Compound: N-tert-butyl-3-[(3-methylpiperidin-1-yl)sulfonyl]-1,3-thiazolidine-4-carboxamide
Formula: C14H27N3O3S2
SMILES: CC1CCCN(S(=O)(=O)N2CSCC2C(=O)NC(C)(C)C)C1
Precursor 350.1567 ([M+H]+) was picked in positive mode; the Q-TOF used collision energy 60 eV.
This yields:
# 30-100%
72.044 [C3H6NO+], 85.039, 86.006 [C3H4NS+], 88.021 [C3H6NS+], 98.097 [C6H12N+], 100.112 [C6H14N+]
# 5-30%
69.070 [C5H9+], 70.065 [C4H8N+], 74.005 [C2H4NS+], 79.980 [H2NO2S+], 83.085 [C6H11+], 90.017, 104.016 [C3H6NOS+], 131.028 [C4H7N2OS+], 166.995
# 0-5%
81.069 [C6H9+]
CCS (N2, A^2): 177.4
